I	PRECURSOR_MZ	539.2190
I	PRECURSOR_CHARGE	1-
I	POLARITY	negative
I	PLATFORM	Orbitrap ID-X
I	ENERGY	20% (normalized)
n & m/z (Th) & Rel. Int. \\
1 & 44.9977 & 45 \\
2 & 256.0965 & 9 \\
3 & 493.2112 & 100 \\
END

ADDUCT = [M+HCOO]-
CANDIDATE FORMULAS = C31H30N2O4 (+0.5 ppm), C22H42Cl2F2O3S (+1.7 ppm), C15H39ClN8O4S2 (-3.3 ppm), C21H28F6N6O (-4.2 ppm); 139 CHNOPSFCl formulas within 5 ppm
FORMULA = C31H30N2O4
PRECURSOR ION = C32H31N2O6-
FRAGMENTS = 493.2112 C31H29N2O4-
SMILES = Cc1ccc(C(NC(=O)Cc2ccc3oc(C(O)c4c(C)noc4C)cc3c2)c2ccccc2)c(C)c1
